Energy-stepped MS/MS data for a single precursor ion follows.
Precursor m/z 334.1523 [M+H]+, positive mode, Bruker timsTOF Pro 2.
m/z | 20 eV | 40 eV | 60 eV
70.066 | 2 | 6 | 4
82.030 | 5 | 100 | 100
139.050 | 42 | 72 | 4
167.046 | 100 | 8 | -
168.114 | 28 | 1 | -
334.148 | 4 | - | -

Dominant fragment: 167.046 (C7H7N2O3+) at low energy, 82.030 (C4H4NO+) at high energy.
fragments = 168.114 C8H14N3O+, 167.046 C7H7N2O3+, 139.050 C6H7N2O2+, 82.030 C4H4NO+
formula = C15H19N5O4
smiles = CCc1nc(C2CCCN2C(=O)Cn2ccc(=O)n(C)c2=O)no1
